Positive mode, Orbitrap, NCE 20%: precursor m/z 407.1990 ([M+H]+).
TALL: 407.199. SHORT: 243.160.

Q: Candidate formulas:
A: C22H23FN6O (0.0 ppm), C13H26N8O7 (-1.8 ppm), C16H33F3N2O2S2 (-4.5 ppm); 58 CHNOPSFCl formulas within 5 ppm
Q: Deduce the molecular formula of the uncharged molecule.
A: C22H23FN6O
Q: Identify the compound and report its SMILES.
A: Cc1cc(N2CCC(Cn3cnc4cc(F)ccc4c3=O)CC2)n2nc(C)cc2n1
